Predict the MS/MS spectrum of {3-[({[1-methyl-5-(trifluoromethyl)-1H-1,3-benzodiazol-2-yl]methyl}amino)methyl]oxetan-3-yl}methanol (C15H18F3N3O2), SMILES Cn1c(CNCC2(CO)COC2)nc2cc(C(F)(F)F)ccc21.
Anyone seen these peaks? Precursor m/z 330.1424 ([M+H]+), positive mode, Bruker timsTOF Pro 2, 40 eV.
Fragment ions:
S (>30%): 201.064 [C9H8F3N2+] 213.064 [C10H8F3N2+]
M (5-30%): 130.087 [C6H12NO2+]
W (<5%): 160.037 181.057 [C9H7F2N2+]
Ion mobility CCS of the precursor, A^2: 173.5
